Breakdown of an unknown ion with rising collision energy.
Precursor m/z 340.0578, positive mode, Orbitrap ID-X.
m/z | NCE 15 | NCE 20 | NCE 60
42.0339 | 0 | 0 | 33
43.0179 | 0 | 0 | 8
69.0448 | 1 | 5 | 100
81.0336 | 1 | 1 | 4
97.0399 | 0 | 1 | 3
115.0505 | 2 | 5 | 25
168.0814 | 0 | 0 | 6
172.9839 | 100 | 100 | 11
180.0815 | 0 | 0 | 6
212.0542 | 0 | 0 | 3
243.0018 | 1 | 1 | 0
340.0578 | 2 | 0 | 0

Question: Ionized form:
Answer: [M+H]+
Question: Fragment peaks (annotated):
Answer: 172.9839 C5H5N2OS2+
Question: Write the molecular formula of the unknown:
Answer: C17H13N3OS2
Question: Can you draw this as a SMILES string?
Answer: Cc1nnc(SCC(=O)n2c3ccccc3c3ccccc32)s1
Question: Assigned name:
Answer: 1-(9H-carbazol-9-yl)-2-[(5-methyl-1,3,4-thiadiazol-2-yl)sulfanyl]ethanone
